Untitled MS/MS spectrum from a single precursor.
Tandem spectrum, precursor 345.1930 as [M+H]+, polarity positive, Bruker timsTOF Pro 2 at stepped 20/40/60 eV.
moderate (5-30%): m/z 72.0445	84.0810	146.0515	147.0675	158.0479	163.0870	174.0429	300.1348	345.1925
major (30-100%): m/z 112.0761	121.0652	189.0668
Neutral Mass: 344.1848
Formula: C18H24N4O3
Groups: methoxy, urea, benzene ring, piperidine
Smiles: COc1ccc(Cc2noc(C3CCN(C(=O)N(C)C)CC3)n2)cc1
Name: 4-{3-[(4-methoxyphenyl)methyl]-1,2,4-oxadiazol-5-yl}-N,N-dimethylpiperidine-1-carboxamide
